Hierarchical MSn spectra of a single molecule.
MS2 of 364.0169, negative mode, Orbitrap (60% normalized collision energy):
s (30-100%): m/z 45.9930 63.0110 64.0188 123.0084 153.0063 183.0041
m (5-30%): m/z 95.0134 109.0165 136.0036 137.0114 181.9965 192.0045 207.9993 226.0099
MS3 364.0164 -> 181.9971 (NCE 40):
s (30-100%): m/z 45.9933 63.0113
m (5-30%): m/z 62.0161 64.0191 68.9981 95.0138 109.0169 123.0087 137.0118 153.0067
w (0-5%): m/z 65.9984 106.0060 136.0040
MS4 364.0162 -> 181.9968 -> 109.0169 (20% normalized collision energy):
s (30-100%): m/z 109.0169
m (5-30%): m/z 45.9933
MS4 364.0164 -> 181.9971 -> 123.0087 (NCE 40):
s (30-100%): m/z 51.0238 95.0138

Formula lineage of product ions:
C12H6N5O9- -(C6H4N3O4)-> C6H2N2O5-
By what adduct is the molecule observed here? [M-H]-. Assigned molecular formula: C12H7N5O9. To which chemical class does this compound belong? Nitrophenols. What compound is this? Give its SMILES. O=C(NN=Cc1ccc([N+](=O)[O-])o1)c1cc([N+](=O)[O-])cc([N+](=O)[O-])c1O. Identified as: Nifursol.
